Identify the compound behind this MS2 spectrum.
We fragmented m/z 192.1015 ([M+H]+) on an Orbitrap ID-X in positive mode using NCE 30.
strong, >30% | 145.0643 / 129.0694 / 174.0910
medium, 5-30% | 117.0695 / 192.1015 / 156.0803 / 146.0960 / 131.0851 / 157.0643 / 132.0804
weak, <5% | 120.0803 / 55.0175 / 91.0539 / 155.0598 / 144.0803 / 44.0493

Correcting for [M+H]+, the parent compound comes out at 192.1015 - 1.0073 = 191.0942 Da.
Candidates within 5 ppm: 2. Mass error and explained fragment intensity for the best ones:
C11H13NO2 -2.1 ppm, 94%
C6H14ClN5 +2.4 ppm, 1%
m/z 145.0643: C10H9O+ (C11H13NO2); unassigned (C6H14ClN5).
Best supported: C11H13NO2, mass error -2.1 ppm, RDBE 6.
Assign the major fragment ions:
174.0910 C11H12NO+, loss of water (H2O)
156.0803 C11H10N+, loss of two waters (H4O2)
145.0643 C10H9O+, loss of CH5NO
129.0694 C10H9+, loss of CH5NO2
117.0695 C9H9+, loss of C2H5NO2
These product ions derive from O=C(O)C1CNCC1c1ccccc1, molecular formula C11H13NO2.
